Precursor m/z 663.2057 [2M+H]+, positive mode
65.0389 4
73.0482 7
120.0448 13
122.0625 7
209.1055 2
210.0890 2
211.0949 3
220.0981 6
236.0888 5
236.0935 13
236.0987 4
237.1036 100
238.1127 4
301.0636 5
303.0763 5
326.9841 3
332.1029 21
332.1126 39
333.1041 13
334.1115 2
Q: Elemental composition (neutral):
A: C16H17N3O3S
Q: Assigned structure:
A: Cc1ccc(C(=O)N2CCc3ccc(S(=O)(=O)NC)cc32)cn1
Q: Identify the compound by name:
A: N-methyl-1-(6-methylpyridine-3-carbonyl)-2,3-dihydro-1H-indole-6-sulfonamide
Q: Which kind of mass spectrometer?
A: Bruker timsTOF Pro 2
Q: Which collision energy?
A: 60 eV
Q: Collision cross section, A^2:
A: 238.7
